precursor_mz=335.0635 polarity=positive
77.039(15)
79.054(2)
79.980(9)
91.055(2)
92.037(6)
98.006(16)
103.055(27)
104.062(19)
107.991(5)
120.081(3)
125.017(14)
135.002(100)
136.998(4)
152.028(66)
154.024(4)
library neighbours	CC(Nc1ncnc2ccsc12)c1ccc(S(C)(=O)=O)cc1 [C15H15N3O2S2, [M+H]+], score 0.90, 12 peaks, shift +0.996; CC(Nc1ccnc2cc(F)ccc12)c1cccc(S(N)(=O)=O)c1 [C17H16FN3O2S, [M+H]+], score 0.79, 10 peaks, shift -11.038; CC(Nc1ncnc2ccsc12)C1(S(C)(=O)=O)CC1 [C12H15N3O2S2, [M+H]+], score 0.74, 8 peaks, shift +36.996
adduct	[M+H]+
formula	C14H14N4O2S2
diagnostic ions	91.055 = benzyl/tropylium, 77.039 = phenyl
rdbe	10
smiles	c12sccc1ncnc2NC(C)c1cccc(S(N)(=O)=O)c1
instrument	Bruker timsTOF Pro 2
collision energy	60 eV
ccs	176.9
